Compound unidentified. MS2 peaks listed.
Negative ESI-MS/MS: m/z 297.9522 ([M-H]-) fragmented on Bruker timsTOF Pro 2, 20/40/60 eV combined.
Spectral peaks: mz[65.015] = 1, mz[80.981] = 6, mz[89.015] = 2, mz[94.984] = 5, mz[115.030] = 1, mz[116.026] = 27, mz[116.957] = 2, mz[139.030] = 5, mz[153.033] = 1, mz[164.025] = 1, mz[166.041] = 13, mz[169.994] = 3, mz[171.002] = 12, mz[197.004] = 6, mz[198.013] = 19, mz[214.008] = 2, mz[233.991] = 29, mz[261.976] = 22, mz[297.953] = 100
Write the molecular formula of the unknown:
C10H6ClN3O2S2
Present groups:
aniline nitrogen, nitrile, sulfonamide, pyridine, thiophene, aryl chloride
Resolved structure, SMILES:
N#Cc1cccnc1NS(=O)(=O)c1ccc(Cl)s1
